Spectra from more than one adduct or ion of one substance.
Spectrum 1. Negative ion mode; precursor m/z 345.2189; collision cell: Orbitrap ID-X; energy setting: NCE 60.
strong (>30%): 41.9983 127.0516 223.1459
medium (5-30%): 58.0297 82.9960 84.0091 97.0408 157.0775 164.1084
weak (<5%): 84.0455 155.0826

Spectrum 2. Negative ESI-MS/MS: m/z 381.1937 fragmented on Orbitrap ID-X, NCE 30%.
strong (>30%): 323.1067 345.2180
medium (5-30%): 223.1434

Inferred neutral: 346.2262 from 345.2189 as [M-H]-, 346.2243 from 381.1937 as [M+Cl]-
{"formula": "C20H30N2O3", "fragments": "from the [M+Cl]- precursor, 345.2180 C20H29N2O3-; 223.1434 C12H19N2O2-", "smiles": "O=C(NC1COCC1NC(=O)C1CCC=CCC1)C1CCC=CCC1"}
